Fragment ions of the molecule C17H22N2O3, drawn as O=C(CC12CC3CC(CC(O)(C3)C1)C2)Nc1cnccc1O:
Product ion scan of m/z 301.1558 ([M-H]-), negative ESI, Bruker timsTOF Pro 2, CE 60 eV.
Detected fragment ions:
**large, > 30 %** 109.0408
**medium, 5–30 %** 108.0320,91.0282
Ion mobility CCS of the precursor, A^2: 182.1
